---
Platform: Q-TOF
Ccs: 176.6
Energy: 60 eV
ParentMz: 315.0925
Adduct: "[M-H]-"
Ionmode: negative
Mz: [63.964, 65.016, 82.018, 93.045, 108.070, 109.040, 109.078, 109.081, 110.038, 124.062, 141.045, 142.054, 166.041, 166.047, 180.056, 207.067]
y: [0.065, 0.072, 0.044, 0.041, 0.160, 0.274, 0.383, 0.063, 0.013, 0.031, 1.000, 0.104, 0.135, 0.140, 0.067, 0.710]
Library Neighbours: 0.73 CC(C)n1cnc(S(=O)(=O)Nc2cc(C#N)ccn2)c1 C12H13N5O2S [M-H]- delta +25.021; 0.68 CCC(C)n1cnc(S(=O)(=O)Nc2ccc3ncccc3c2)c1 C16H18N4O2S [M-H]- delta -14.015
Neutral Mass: 316.0994
Formula: C15H16N4O2S
Fragments: 142.054 C9H6N2-, 109.078 C6H9N2-, 108.070 C6H8N2-
Smiles: c1cc(NS(=O)(=O)c2cn(C(C)C)cn2)cc2cccnc12
Name: 1-(propan-2-yl)-N-(quinolin-6-yl)-1H-imidazole-4-sulfonamide
